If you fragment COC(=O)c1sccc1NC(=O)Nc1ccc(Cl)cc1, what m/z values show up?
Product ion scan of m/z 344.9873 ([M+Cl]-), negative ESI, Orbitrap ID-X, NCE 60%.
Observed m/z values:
**STRONG** 156.012	140.988
**MEDIUM** 96.998 [C4H3NS-]	95.991 [C4H2NS-]	83.991	123.985	126.011	98.006 [C4H4NS-]
